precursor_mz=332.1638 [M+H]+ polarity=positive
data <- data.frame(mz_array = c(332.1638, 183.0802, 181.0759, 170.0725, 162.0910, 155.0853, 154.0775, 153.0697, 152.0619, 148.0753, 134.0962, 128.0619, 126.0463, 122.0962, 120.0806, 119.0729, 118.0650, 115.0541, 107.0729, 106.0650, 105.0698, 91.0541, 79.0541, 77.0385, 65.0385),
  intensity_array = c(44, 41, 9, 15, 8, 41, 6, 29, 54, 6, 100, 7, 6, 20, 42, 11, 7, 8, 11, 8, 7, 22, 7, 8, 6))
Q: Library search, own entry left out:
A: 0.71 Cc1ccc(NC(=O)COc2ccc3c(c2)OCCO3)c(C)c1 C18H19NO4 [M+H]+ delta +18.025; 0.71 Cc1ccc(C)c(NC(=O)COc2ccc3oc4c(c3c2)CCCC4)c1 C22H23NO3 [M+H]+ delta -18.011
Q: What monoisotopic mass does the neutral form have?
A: 331.1572
Q: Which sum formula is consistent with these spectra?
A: C22H21NO2
Q: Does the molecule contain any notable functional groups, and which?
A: amide; benzene ring
Q: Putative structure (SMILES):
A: Cc1cccc(NC(=O)COc2ccc(-c3ccccc3)cc2)c1C
Q: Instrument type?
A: Orbitrap ID-X, MSn scans merged into one pseudo-MS2
Q: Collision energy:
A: merged NCE 20/30/40/60
